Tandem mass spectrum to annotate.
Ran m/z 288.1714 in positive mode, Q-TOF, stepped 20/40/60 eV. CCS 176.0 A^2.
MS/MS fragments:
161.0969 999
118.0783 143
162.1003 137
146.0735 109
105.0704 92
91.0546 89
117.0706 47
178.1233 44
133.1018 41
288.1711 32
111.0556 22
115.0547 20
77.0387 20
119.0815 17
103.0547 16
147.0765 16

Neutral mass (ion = [M+H]+): 288.1714 - 1.0073 = 287.1641 Da.
Formula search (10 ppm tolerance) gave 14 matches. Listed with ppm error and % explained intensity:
C7H23FN7O2P +2.2 ppm, 83%
C16H21N3O2 +2.6 ppm, 91%
C13H25ClF3N +4.7 ppm, 55%
C11H22ClN7 +5.6 ppm, 82%
C9H18FN9O +8.0 ppm, 84%
Note: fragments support C16H21N3O2 best. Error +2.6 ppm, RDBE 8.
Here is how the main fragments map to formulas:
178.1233 C11H16NO+, loss of C5H6N2O
161.0969 C11H13O+, loss of C5H9N3O
133.1018 C10H13+, loss of C6H9N3O2
118.0783 C9H10+, loss of C7H12N3O2
117.0706 C9H9+, loss of C7H13N3O2
This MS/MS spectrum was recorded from Cc1noc(CCNC(=O)c2ccc(C(C)(C)C)cc2)n1, which has the formula C16H21N3O2.
